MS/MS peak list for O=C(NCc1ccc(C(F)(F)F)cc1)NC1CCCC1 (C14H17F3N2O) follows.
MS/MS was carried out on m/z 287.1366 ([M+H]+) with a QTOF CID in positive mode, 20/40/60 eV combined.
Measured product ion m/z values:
86.096 3 C5H12N+
109.045 32 C7H6F+
119.029 4 C8H4F+
139.036 3 C8H5F2+
159.042 100 C8H6F3+
176.069 8 C8H9F3N+
219.075 15 C9H10F3N2O+
287.137 49 C14H18F3N2O+
